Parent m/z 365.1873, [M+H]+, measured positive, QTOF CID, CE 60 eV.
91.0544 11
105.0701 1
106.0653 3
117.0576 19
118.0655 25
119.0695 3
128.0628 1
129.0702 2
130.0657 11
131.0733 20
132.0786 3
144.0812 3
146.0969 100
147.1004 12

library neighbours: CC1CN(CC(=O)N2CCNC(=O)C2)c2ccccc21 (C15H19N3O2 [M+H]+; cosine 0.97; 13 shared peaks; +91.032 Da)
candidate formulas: C22H24N2O3 (+3.7 ppm), C17H30F2N2S2 (-5.0 ppm), C13H27F3N2O6 (-5.8 ppm), C12H28N8OS2 (-7.5 ppm), C12H25ClF4N6 (+9.6 ppm); 57 CHNOPSFCl formulas within 10 ppm
formula: C22H24N2O3
precursor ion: C22H25N2O3+
fragments: 146.0969 C10H12N+, 131.0733 C9H9N+, 118.0655 C8H8N+, 117.0576 C8H7N+, 91.0544 C7H7+
name: 1-(3-methyl-2,3-dihydro-1H-indol-1-yl)-2-[2-(3-methyl-2,3-dihydro-1H-indol-1-yl)-2-oxoethoxy]ethan-1-one
smiles: CC1CN(C(=O)COCC(=O)N2CC(C)c3ccccc32)c2ccccc21
